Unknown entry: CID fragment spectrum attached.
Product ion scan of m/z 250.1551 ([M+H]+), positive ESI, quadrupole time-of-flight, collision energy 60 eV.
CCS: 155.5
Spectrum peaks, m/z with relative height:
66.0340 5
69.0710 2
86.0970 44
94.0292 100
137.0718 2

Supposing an [M+H]+ ion, M works out to 250.1551 - 1.0073 = 249.1478 Da.
Filtering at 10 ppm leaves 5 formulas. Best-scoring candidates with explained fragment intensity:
C13H19N3O2 +0.4 ppm, 100%
C8H20ClN7 +3.8 ppm, 97%
C10H20FN3O3 -4.2 ppm, 32%
On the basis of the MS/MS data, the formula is C13H19N3O2 (+0.4 ppm; 6 rings and double bonds).
Fragment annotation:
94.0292 C5H4NO+, loss of C8H16N2O
86.0970 C5H12N+, loss of C8H8N2O2
66.0340 C4H4N+, loss of C9H16N2O2
Observed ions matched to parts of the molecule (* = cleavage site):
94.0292 *C(=O)c1ccc[nH]1
66.0340 *c1ccc[nH]1
Confirmed: CCCC1(C)C(=O)NCCN1C(=O)c1ccc[nH]1 (C13H19N3O2).
Spatial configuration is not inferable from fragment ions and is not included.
